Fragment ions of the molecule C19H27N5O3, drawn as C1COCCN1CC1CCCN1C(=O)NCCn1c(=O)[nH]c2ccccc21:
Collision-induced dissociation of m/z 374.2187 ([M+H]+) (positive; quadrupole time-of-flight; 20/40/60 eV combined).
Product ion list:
374.219 = 100, 171.149 = 92, 84.081 = 77, 161.071 = 47, 287.151 = 33, 119.061 = 27, 127.087 = 21, 197.129 = 11, 204.077 = 10, 100.076 = 6, 112.076 = 5, 133.076 = 4, 169.134 = 4
